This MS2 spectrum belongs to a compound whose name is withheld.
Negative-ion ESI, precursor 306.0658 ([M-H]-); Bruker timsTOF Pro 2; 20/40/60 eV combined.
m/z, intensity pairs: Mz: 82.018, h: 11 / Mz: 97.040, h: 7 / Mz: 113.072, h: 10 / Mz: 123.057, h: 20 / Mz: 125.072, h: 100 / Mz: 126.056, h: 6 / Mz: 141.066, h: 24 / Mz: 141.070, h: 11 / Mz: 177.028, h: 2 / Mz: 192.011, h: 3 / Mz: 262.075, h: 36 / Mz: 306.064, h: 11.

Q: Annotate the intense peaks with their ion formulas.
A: 262.075 C13H13ClN3O-, 126.056 C6H8NO2-, 123.057 C6H7N2O-
Q: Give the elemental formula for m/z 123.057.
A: C6H7N2O-
Q: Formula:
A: C14H14ClN3O3
Q: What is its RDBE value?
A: 9
Q: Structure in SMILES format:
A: O=C(O)C1CCCN1Cc1nc(-c2cccc(Cl)c2)no1
